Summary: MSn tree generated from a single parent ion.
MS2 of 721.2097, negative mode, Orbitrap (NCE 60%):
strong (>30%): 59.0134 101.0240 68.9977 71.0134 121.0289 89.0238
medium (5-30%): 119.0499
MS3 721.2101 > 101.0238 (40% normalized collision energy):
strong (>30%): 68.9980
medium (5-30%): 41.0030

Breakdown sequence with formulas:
C31H42ClO17- -(C27H37ClO14)-> C4H5O3-
1. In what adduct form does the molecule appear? [M+Cl]-
2. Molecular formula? C31H42O17
3. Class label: Lipids and lipid-like molecules > Saccharolipids
4. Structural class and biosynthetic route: Terpenoids; Monoterpenoids; Secoiridoid monoterpenoids
5. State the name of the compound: Nuezhenide
6. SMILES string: CC=C1C(OC2OC(CO)C(O)C(O)C2O)OC=C(C(=O)OC)C1CC(=O)OCC1OC(OCCc2ccc(O)cc2)C(O)C(O)C1O
7. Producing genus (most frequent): Ligustrum
